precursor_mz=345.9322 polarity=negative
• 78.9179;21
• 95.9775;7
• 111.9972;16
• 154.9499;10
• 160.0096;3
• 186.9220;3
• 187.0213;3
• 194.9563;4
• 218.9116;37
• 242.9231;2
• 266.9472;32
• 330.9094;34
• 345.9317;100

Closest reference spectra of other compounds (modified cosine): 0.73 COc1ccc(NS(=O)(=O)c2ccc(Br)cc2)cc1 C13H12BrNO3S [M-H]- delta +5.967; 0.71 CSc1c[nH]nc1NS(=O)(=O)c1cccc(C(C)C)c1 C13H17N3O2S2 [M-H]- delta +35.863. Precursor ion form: [M-H]-. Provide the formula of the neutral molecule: C10H10BrN3O2S2. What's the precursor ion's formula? C10H9BrN3O2S2-. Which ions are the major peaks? 330.9094 C9H6BrN3O2S2-, 218.9116 C6H4BrO2S-, 154.9499 C6H4Br-, 111.9972 C3H2N3S-, 78.9179 Br-. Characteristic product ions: 78.9179 = bromide. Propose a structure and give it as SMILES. Brc1ccc(S(=O)(=O)Nc2n[nH]cc2SC)cc1. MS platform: Bruker timsTOF Pro 2. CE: 20/40/60 eV combined. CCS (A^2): 173.9.
